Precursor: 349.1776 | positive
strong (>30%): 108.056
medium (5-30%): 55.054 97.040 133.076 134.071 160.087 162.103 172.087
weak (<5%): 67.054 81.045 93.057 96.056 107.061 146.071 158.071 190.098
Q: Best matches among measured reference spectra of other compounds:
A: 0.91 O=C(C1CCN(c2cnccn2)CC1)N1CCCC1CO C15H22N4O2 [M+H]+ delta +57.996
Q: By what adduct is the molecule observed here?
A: [M+H]+
Q: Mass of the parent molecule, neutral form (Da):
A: 348.1699
Q: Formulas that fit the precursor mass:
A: C16H29O6P (+0.4 ppm), C19H20N6O (+1.3 ppm), C13H27F3N2O3S (+2.5 ppm), C18H24F4O2 (-2.6 ppm), C10H27Cl2FN8 (-4.7 ppm); 28 CHNOPSFCl formulas within 5 ppm
Q: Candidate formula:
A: C19H20N6O
Q: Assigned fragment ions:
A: 160.087 C9H10N3+, 134.071 C7H8N3+, 108.056 C5H6N3+
Q: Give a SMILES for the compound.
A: O=C(Nc1ccc(-c2cnc[nH]2)cc1)C1CCN(c2cnccn2)CC1
Q: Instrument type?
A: Orbitrap ID-X
Q: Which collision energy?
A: NCE 60
